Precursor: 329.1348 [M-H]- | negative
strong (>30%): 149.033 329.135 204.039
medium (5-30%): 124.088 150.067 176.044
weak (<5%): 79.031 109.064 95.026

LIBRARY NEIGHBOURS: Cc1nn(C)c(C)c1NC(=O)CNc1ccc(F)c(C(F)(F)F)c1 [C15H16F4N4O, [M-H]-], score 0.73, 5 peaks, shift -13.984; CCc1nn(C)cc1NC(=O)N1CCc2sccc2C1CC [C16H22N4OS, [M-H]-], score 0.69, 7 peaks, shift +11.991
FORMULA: C13H17F3N6O
FRAGMENTS: 204.039 C7H5F3N3O-; 176.044 C6H5F3N3-; 150.067 C7H8N3O-; 149.033 C5H4F3N2-; 124.088 C6H10N3-
GROUPS: urea, pyrazole, trifluoromethyl
SMILES: CCc1nn(C)cc1NC(=O)NCc1cc(C(F)(F)F)nn1C
INSTRUMENT: Bruker timsTOF Pro 2
COLLISION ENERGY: 20 eV
CCS: 179.3
